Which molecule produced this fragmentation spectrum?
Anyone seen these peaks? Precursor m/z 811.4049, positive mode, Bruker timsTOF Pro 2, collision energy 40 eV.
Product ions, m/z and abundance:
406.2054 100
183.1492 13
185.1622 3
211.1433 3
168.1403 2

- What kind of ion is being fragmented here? [2M+H]+
- What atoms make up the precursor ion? C40H51F4N10O4+
- Which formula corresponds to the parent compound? C20H25F2N5O2
- SMILES: Cc1c(C(=O)N2CCC(C3OCCCC3N)CC2)nnn1-c1ccc(F)c(F)c1
